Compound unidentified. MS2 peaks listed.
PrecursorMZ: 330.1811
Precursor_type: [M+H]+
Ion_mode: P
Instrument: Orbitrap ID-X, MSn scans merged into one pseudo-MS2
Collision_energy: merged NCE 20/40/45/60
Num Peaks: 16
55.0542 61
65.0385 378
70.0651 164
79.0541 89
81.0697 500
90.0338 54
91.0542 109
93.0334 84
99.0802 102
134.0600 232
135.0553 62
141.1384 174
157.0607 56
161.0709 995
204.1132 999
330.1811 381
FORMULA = C18H23N3O3
SMILES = C(=O)(C1CCC(C)(C)O1)N1CCN(c2nc3ccccc3o2)CC1
